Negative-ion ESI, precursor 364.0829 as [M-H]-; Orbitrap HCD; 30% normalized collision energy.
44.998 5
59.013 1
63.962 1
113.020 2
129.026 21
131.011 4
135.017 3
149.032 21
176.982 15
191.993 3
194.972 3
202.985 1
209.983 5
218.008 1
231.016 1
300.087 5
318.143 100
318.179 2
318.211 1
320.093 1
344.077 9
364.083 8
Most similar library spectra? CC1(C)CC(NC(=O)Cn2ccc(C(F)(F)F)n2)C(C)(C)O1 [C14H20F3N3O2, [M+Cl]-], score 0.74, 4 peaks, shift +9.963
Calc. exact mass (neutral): 365.0909
Formula: C15H18F3NO4S
SMILES: CC(CC(=O)O)C1CCCN(S(=O)(=O)c2ccc(F)c(F)c2F)C1
